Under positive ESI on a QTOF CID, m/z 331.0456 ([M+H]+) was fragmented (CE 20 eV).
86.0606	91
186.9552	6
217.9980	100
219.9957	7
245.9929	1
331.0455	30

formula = C13H16BrFN2O2
fragments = 217.9980 C8H10BrFN+; 186.9552 C7H5BrF+; 86.0606 C4H8NO+
smiles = CN(Cc1cc(Br)ccc1F)C(=O)C1COCCN1
